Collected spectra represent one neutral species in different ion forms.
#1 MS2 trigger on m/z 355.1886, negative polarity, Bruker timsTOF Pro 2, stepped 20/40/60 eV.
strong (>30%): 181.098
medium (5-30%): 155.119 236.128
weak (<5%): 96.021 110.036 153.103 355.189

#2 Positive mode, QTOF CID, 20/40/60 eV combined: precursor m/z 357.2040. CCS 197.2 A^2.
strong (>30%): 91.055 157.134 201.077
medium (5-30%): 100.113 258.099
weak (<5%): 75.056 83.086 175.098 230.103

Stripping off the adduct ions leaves 356.1959 from 355.1886 as [M-H]-, 356.1967 from 357.2040 as [M+H]+.
Question: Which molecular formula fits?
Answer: C18H24N6O2
Question: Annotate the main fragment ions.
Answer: from the [M+H]+ precursor, 258.099 C12H12N5O2+; 201.077 C10H9N4O+; 157.134 C8H17N2O+; 100.113 C6H14N+; 91.055 C7H7+
Question: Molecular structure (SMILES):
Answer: O=C(CNC(=O)Nc1cn(Cc2ccccc2)nn1)NC1CCCCC1
